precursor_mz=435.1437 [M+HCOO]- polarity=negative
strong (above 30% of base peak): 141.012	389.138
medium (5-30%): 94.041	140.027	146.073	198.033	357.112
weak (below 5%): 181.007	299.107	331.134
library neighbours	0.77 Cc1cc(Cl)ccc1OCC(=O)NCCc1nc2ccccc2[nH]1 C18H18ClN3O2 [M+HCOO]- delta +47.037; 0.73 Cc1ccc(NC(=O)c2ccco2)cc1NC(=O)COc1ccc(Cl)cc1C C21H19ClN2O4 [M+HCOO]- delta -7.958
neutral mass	390.1459
candidate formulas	C19H23ClN4O3 (-1.0 ppm), C10H25ClFN8O3P (-1.2 ppm), C15H21F3N6OS (+1.4 ppm), C28H22S (+3.3 ppm), C17H22ClF3N4O (+5.3 ppm); 135 CHNOPSFCl formulas within 10 ppm
formula	C19H23ClN4O3
precursor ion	C20H24ClN4O5-
neutral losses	CH2O2 (formic acid from the adduct) to 389.138
smiles	c1cncnc1N1CC(OC)CC1CNC(=O)COc1ccc(Cl)cc1C
instrument	Bruker timsTOF Pro 2
collision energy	stepped 20/40/60 eV
ccs	201.1
